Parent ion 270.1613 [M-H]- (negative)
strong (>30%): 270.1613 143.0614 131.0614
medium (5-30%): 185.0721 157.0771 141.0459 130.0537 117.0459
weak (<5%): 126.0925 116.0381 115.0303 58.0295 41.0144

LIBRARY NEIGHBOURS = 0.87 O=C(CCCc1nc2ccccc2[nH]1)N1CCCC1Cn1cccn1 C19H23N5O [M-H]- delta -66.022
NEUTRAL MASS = 271.1685
FORMULA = C16H21N3O
FRAGMENTS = 143.0614 C9H7N2-; 131.0614 C8H7N2-; 117.0459 C7H5N2-
SMILES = O=C(CCCc1nc2ccccc2[nH]1)NC1CCCC1
INSTRUMENT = Orbitrap ID-X, MSn scans merged into one pseudo-MS2
COLLISION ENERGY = stepped or merged NCE 20/40/45/60
